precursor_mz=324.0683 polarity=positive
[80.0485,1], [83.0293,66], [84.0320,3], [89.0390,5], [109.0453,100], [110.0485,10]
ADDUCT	[M+H-NH3]+
FORMULA	C13H16F4N2O2S
DIAGNOSTIC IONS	109.0453 = fluorobenzyl
SMILES	Cc1cc(F)cc(S(=O)(=O)N2CC(N)CCC2C(F)(F)F)c1
INSTRUMENT	Bruker timsTOF Pro 2
COLLISION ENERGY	60 eV
CCS	157.2
